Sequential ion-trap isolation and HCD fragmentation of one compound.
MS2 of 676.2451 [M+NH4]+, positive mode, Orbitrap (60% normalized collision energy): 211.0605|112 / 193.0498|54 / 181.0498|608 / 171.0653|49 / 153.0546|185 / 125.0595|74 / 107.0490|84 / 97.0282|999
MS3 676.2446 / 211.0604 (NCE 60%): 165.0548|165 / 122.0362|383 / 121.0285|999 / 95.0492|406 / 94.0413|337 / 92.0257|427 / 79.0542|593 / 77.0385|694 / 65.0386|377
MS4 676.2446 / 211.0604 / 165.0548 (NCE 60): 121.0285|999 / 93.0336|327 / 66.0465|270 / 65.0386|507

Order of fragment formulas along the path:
C29H42NO17+, minus C19H31NO12 gives C10H11O5+, minus CH2O2 gives C9H9O3+
Identify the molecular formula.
C29H38O17
Structure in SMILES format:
O(CC1OC(Oc2c(OC)cc(CO)cc2OC)C(O)C(O)C1O)C1OCC(O)(COC(=O)c2cc(OC)c(O)c(OC)c2)C1O
